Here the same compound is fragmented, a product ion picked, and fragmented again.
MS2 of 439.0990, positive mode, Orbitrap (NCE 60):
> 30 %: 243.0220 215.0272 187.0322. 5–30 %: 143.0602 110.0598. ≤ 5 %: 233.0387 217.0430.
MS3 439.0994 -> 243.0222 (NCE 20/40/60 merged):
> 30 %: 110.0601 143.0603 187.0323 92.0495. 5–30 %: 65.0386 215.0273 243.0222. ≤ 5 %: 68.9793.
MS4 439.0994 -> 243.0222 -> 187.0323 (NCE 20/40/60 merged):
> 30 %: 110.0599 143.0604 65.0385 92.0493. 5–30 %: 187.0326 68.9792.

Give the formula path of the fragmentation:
C22H20ClN4O2S+ -(C10H13ClN2)-> C12H7N2O2S+ -(C2O2)-> C10H7N2S+
Q: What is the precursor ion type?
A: [M+H]+
Q: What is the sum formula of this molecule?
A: C22H19ClN4O2S
Q: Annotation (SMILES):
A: c1ccc(Cl)cc1N1CCN(C(=O)c2cc3c(=O)n4cc(C)ccc4nc3s2)CC1
